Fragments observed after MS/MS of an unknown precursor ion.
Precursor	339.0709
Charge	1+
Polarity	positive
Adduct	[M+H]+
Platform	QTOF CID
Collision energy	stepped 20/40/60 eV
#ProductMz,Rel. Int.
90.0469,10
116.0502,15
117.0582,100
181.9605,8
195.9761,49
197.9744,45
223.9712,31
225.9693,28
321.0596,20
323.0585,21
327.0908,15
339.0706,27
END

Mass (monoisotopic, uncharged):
338.0630
PRECURSOR_FORMULA:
C15H20BrN2O2+
Label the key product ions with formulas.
223.9712 C9H7BrNO+; 195.9761 C8H7BrN+; 117.0582 C8H7N+
How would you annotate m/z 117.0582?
C8H7N+
Mass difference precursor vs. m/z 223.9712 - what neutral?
C6H13NO
Top-ranked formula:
C15H19BrN2O2
rdbe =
7
Please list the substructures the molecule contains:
amide; alcohol; pyridine; aryl bromide
Propose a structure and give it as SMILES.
CC(O)(CNC(=O)C1(c2cncc(Br)c2)CC1)C1CC1
Compound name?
1-(5-bromopyridin-3-yl)-N-(2-cyclopropyl-2-hydroxypropyl)cyclopropane-1-carboxamide
